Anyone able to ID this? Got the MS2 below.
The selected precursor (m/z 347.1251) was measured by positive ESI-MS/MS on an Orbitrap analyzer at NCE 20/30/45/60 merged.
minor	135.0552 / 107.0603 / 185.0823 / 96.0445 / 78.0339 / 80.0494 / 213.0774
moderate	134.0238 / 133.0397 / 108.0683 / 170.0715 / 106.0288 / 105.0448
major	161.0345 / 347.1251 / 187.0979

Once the [M+H]+ adduct is accounted for, M = 347.1251 - 1.0073 = 346.1178 Da.
5 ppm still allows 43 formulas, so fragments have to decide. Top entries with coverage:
C18H14N6O2 0.0 ppm, 100%
C10H16ClFN10O -0.8 ppm, 88%
C10H18N8O4S +1.9 ppm, 95%
C15H15FN6O3 -3.3 ppm, 100%
Rather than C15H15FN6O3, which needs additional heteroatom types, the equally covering C18H14N6O2 is selected (0.0 ppm, RDBE 15).
Fragment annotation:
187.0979 C10H11N4+, loss of C8H4N2O2
185.0823 C10H9N4+, loss of C8H6N2O2
170.0715 C10H8N3+, loss of C8H7N3O2
161.0345 C8H5N2O2+, loss of C10H10N4
135.0552 C7H7N2O+, loss of C11H8N4O
133.0397 C7H5N2O+, loss of C11H10N4O
108.0683 C6H8N2+, loss of C12H7N4O2
107.0603 C6H7N2+, loss of C12H8N4O2
105.0448 C6H5N2+, loss of C12H10N4O2
Solution: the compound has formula C18H14N6O2 and SMILES c1(-c2[nH]ncc2C(=O)Nc2ccc(Nc3ncccn3)cc2)ccco1.
